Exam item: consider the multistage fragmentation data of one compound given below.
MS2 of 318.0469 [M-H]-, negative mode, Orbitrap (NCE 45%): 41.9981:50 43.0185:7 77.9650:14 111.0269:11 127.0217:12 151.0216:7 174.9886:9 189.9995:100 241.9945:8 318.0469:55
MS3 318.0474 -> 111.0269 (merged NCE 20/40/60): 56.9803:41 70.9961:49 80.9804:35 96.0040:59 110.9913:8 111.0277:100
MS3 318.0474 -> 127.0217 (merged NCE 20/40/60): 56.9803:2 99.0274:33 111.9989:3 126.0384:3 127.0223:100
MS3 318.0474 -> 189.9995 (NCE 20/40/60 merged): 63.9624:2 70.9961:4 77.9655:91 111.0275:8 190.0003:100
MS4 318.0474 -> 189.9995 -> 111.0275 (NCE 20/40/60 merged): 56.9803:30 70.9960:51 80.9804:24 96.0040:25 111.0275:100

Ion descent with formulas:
C12H16NO5S2- -(C6H9NO5S)-> C6H7S-
C12H16NO5S2- -(C6H8O3)-> C6H8NO2S2- -(HNO2S)-> C6H7S-
Neutral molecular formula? C12H17NO5S2
Structure, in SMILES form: O=S(=O)(NC(=O)CC1OCCCO1)c1cc(C)c(C)s1
Assigned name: N-[(4,5-dimethylthiophen-2-yl)sulfonyl]-2-(1,3-dioxan-2-yl)acetamide
